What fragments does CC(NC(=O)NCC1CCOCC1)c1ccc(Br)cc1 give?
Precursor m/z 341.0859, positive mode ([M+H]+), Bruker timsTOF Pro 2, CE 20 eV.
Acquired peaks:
116.108; 100 <C6H14NO+> | 99.081; 84 <C6H11O+> | 182.980; 36 <C8H8Br+> | 159.113; 28 <C7H15N2O2+> | 142.088; 8 <C7H12NO2+> | 341.085; 7 <C15H22BrN2O2+>
CCS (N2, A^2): 171.2
